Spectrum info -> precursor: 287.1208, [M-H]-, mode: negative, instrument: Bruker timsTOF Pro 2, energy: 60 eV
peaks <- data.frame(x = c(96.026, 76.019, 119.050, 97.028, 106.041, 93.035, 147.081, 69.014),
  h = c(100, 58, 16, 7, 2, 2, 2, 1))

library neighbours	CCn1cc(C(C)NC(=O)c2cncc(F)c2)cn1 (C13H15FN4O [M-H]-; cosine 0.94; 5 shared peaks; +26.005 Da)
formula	C16H17FN2O2
groups	amide; phenol; benzene ring; pyridine; aryl fluoride
smiles	CC(CCc1ccc(O)cc1)NC(=O)c1cncc(F)c1
